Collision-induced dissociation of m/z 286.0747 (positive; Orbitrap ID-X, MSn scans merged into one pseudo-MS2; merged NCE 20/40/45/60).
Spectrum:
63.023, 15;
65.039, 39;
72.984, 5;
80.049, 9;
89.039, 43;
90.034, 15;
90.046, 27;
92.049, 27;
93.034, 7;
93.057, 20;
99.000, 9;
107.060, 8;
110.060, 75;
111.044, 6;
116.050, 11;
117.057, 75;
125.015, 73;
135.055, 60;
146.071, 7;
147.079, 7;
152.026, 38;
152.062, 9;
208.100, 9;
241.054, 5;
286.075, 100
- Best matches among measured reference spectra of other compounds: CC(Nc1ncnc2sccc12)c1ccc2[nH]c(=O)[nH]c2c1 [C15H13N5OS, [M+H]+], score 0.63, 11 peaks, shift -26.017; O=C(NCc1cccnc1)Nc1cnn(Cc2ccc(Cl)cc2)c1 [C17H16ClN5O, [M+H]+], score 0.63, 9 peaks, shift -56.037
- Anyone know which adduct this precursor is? [M+H]+
- Neutral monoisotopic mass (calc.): 285.0669
- Formula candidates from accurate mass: C15H12ClN3O (+1.9 ppm), C7H10F3N5O4 (-3.7 ppm), C9H13F2NO7 (+5.0 ppm); 17 CHNOPSFCl formulas within 5 ppm
- Formula: C15H12ClN3O
- Fragment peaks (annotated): 208.100 C14H12N2+, 152.026 C8H7ClN+, 125.015 C7H6Cl+, 117.057 C8H7N+, 116.050 C8H6N+, 93.057 C6H7N+, 92.049 C6H6N+, 90.034 C6H4N+
- List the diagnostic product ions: 125.015 = chlorobenzyl
- Which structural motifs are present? aniline nitrogen; benzene ring; aryl chloride
- In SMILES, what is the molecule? c1nc(Nc2cccc(N)c2)oc1-c1ccc(Cl)cc1
- Name: SIRT7 inhibitor 97491
